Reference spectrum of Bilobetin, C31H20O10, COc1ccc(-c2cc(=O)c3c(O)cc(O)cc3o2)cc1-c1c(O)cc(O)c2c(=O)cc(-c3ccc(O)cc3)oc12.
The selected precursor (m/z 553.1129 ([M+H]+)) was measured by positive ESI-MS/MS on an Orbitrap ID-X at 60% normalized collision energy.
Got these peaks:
{65.038, 3} C5H5+,
{111.044, 3},
{121.028, 100},
{153.018, 9} C7H5O4+,
{283.060, 6} C16H11O5+,
{297.076, 8},
{321.076, 3},
{325.071, 3},
{376.057, 3},
{401.102, 6} C24H17O6+,
{403.045, 11},
{417.060, 13} C23H13O8+,
{418.068, 3} C23H14O8+,
{435.071, 3},
{521.087, 16} C30H17O9+,
{553.113, 6} C31H21O10+
